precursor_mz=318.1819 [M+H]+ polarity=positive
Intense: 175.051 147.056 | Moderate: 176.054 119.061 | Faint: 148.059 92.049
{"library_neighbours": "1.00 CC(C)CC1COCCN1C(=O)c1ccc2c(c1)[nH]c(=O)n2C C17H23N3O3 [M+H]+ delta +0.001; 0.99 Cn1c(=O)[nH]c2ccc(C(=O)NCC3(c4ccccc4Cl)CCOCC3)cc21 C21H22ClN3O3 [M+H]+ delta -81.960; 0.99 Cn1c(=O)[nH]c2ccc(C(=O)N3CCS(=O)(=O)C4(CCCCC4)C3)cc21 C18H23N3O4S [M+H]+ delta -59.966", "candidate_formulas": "C9H25ClFN7O2 (+1.2 ppm), C17H23N3O3 (+2.2 ppm), C11H25F2N3O5 (-5.1 ppm), C12H23F4N3O2 (+6.3 ppm), C17H26ClF2N (+7.7 ppm); 22 CHNOPSFCl formulas within 10 ppm", "formula": "C17H23N3O3", "smiles": "CC(C)COC1CCN(C(=O)c2ccc3[nH]c(=O)n(C)c3c2)C1", "name": "1-methyl-6-[3-(2-methylpropoxy)pyrrolidine-1-carbonyl]-2,3-dihydro-1H-1,3-benzodiazol-2-one", "instrument": "Bruker timsTOF Pro 2", "collision_energy": "40 eV", "ccs": "182.6"}
